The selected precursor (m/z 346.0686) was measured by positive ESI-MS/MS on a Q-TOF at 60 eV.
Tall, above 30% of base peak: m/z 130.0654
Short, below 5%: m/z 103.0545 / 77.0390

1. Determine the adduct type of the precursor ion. [M+H]+
2. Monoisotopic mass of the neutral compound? 345.0606
3. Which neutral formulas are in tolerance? C16H15N3O2S2 (+2.2 ppm), C15H11F4NO4 (-3.2 ppm), C20H11NO5 (-7.0 ppm); 105 CHNOPSFCl formulas within 10 ppm
4. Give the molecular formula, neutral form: C16H15N3O2S2
5. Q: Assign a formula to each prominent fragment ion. 130.0654 C9H8N+
6. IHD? 11
7. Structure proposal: O=S(=O)(c1cccs1)N1CC(n2cccn2)Cc2ccccc21
8. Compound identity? 3-(1H-pyrazol-1-yl)-1-(thiophene-2-sulfonyl)-1,2,3,4-tetrahydroquinoline
